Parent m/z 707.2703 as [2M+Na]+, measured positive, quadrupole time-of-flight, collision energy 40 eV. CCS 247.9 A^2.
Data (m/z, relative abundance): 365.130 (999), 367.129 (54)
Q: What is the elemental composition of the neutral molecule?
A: C19H22N2O2S
Q: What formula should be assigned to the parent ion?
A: C38H44N4NaO4S2+
